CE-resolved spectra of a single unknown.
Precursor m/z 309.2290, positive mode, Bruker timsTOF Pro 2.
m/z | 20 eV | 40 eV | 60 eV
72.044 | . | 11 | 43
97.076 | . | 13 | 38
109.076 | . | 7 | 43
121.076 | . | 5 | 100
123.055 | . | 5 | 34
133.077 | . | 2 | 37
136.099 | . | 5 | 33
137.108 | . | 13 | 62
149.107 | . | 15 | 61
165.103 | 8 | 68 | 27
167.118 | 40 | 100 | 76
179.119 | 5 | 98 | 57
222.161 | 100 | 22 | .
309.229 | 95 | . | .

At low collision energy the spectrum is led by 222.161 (C12H20N3O+); at high energy, 121.076 (C7H9N2+) takes over.
- Anyone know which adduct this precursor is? [M+H]+
- For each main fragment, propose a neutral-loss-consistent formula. 222.161 C12H20N3O+, 179.119 C10H15N2O+, 167.118 C9H15N2O+, 165.103 C9H13N2O+, 149.107 C9H13N2+, 137.108 C8H13N2+, 136.099 C8H12N2+, 133.077 C8H9N2+
- What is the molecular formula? C16H28N4O2
- Can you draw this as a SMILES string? CCn1ccnc1C1OCCC1CNC(C)CC(=O)N(C)C
